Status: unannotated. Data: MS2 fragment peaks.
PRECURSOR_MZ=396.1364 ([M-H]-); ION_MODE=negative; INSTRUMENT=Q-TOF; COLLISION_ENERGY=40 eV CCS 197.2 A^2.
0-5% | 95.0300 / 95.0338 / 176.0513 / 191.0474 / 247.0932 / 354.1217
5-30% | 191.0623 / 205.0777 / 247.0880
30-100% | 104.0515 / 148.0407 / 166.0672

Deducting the [M-H]- adduct from the precursor gives 396.1364 + 1.0073 = 397.1437 Da.
10 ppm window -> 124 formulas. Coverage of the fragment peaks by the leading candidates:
C21H20FN3O4 -0.3 ppm, 100%
C12H22F2N7O4P -0.6 ppm, 99%
C11H18F3N9O4 +0.7 ppm, 100%
C17H19N9OS +0.9 ppm, 99%
C15H21FN7O3P +2.3 ppm, 100%
Fragment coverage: C21H20FN3O4 equals C11H18F3N9O4. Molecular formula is C21H20FN3O4 (-0.3 ppm, RDBE 13).
Product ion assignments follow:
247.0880 C16H11N2O-, loss of C5H8FNO3
191.0623 C10H8FN2O-, loss of C11H11NO3
176.0513 C10H7FNO-, loss of C11H12N2O3
166.0672 C9H9FNO-, loss of C12H10N2O3
148.0407 C8H6NO2-, loss of C13H13FN2O2
95.0300 C6H4F-, loss of C15H15N3O4
Substructures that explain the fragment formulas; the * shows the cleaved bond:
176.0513 *CN(Cc1cc(F)ccc1*)C(C)=O
166.0672 *c1ccc(F)cc1CN(*)C(C)=O
148.0407 *c1cccc2c1oc(=O)n2C
95.0300 *c1ccc(F)cc1*
Formula C21H20FN3O4 - structure CC(=O)N1CCC(NC(=O)c2cccc3c2oc(=O)n3C)c2ccc(F)cc2C1.
